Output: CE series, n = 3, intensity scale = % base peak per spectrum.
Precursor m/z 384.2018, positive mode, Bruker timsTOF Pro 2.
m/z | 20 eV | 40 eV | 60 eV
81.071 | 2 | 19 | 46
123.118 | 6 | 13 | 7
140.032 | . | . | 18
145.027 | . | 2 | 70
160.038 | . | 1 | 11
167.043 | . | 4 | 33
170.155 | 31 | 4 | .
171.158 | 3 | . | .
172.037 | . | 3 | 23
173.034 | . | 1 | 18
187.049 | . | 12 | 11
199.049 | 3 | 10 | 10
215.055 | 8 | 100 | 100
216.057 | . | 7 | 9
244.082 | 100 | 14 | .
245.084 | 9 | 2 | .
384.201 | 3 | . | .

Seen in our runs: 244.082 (C9H9F3N5+) tops the low-energy scan, 215.055 (C8H6F3N4+) tops the high-energy scan.
ADDUCT: [M+H]+
FORMULA: C18H24F3N5O
SMILES: CC(CO)(NCc1nnnn1-c1ccc(C(F)(F)F)cc1)C1CCCCC1
